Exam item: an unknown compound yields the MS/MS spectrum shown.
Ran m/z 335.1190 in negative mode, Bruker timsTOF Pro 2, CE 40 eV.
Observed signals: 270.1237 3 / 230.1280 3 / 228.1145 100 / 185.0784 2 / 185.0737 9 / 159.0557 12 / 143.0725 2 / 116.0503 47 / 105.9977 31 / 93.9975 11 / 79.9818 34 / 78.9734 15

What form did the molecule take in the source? [M-H]-. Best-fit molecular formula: C15H20N4O3S. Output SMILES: NS(=O)(=O)CCN1CCN(C(=O)c2cc3ccccc3[nH]2)CC1.
